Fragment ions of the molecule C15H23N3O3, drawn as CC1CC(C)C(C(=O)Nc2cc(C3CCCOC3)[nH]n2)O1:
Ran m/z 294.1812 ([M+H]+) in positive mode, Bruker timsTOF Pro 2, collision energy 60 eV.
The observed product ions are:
77.038 27 C6H5+
79.055 36 C6H7+
81.070 23 C6H9+
96.056 100 C4H6N3+
106.041 20 C5H4N3+
122.035 96 C5H4N3O+
148.052 22 C7H6N3O+
150.105 35 C8H12N3+
CCS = 173.7
